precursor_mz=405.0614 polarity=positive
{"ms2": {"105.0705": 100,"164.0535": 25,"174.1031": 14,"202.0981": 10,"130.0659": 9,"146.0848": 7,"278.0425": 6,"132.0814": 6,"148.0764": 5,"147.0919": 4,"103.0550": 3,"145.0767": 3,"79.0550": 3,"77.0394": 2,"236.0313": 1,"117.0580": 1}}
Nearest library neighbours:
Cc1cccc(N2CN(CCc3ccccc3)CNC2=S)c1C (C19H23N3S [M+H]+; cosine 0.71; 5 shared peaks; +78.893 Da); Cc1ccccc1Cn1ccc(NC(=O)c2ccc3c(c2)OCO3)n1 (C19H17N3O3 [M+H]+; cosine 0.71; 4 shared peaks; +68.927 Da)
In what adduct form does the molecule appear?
[M+H]+
Deduce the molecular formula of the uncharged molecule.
C18H17ClN4OS2
Ion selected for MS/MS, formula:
C18H18ClN4OS2+
Note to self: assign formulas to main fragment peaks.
278.0425 C12H12N3OS2+, 105.0705 C8H9+, 103.0550 C8H7+
Which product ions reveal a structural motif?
77.0394 = phenyl
Rings/DBs:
12
Suggested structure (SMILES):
O=C(CSc1nnc(NCCc2ccccc2)s1)Nc1ccccc1Cl
Instrument:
Bruker timsTOF Pro 2
CE:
40 eV
Collision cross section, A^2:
198.6
